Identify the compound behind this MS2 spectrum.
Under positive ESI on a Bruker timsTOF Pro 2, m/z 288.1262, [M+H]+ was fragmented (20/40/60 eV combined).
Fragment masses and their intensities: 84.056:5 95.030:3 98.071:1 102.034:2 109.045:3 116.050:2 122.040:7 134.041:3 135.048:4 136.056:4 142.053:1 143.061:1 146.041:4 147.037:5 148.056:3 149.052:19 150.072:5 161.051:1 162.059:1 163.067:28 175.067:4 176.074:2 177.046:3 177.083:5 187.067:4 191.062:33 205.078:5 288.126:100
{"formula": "C14H14FN5O", "smiles": "Cn1cnnc1C1CN(c2cccc(F)c2C#N)CCO1"}
